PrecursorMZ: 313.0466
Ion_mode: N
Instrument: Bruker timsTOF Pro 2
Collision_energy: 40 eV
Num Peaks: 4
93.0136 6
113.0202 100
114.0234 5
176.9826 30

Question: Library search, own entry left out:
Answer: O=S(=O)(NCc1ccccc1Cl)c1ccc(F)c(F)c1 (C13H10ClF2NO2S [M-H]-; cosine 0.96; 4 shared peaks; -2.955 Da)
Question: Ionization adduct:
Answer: [M-H]-
Question: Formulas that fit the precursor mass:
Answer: C13H12F2N2O3S (+0.7 ppm), C14H5F3N6 (+3.5 ppm), C18H12ClFO2 (+9.2 ppm); 83 CHNOPSFCl formulas within 10 ppm
Question: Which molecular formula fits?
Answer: C13H12F2N2O3S
Question: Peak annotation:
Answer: 176.9826 C6H3F2O2S-, 113.0202 C6H3F2-
Question: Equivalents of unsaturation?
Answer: 8
Question: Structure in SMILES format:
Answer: COc1ccc(NS(=O)(=O)c2cccc(F)c2F)c(C)n1
